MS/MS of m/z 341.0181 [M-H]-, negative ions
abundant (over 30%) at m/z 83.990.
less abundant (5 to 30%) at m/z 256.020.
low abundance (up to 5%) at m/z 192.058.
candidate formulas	C12H17ClFO4PS (-1.2 ppm), C14H15ClN2O2S2 (-2.8 ppm), C9H12ClF5N2O2S (+7.5 ppm), C10H8F2N8S2 (-8.1 ppm), C16H13Cl2FO3 (+8.2 ppm); 142 CHNOPSFCl formulas within 10 ppm
formula	C14H15ClN2O2S2
fragments	256.020 C11H11ClNO2S-, 83.990 C3H2NS-
groups	sulfonamide; benzene ring; thiazole; aryl chloride
smiles	O=S(=O)(NC1(c2nccs2)CCCC1)c1ccc(Cl)cc1
name	4-chloro-N-[1-(1,3-thiazol-2-yl)cyclopentyl]benzene-1-sulfonamide
instrument	Bruker timsTOF Pro 2
collision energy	40 eV
ccs	172.6
